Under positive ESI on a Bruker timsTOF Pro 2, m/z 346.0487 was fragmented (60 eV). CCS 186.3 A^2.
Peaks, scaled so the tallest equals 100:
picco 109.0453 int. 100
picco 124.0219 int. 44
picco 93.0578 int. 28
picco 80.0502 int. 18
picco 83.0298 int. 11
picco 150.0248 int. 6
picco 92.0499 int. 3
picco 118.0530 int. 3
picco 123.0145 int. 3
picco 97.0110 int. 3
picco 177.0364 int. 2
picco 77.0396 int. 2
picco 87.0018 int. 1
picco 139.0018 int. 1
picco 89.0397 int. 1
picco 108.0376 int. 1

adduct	[M+H]+
formula	C16H12FN3OS2
groups	amide; benzene ring; aryl fluoride
smiles	O=C(Cc1ccc(F)cc1)Nc1ccc(Sc2nncs2)cc1
